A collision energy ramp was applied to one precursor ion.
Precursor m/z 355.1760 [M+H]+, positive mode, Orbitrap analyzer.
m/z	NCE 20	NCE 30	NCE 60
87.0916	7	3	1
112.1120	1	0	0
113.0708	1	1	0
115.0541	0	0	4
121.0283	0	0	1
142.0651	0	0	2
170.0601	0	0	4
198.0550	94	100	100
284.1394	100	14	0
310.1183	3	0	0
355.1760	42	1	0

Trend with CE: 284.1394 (C16H18N3O2+) dominant early, 198.0550 (C12H8NO2+) dominant late.
Formula	C19H22N4O3
Smiles	CCNC(=O)N1CCN(C(=O)c2cnccc2Oc2ccccc2)CC1
